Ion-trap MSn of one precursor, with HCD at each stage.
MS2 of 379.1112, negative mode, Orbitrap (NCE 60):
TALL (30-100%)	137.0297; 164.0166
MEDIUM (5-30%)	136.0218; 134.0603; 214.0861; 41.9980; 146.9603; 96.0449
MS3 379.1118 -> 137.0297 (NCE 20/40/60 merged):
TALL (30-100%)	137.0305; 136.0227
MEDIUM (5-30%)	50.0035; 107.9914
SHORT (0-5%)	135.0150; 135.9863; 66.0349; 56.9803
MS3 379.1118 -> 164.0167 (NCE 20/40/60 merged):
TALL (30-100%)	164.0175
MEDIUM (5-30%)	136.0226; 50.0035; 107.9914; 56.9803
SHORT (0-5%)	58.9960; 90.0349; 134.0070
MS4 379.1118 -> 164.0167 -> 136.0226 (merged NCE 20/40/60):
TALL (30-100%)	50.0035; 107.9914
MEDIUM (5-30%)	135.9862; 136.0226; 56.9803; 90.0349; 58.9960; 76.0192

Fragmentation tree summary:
C21H19N2O3S- -(C14H12NO3)-> C7H7NS-
C21H19N2O3S- -(C13H13NO2)-> C8H6NOS- -(CO)-> C7H6NS-
Adduct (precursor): [M-H]-. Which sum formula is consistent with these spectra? C21H20N2O3S. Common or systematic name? N-(2-furylmethyl)-2-[(2-methylbenzoyl)amino]-5,6-dihydro-4H-cyclopenta[b]thiophene-3-carboxamide. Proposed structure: Cc1ccccc1C(=O)Nc1sc2c(c1C(=O)NCc1ccco1)CCC2.
